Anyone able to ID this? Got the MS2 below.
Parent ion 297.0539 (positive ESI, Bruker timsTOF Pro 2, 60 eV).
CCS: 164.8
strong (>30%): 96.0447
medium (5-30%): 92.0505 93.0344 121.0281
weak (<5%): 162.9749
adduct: [M+H]+
formula: C12H12N2O5S
smiles: c1cc(C(=O)O)ccc1S(=O)(=O)NC(C)c1ccon1
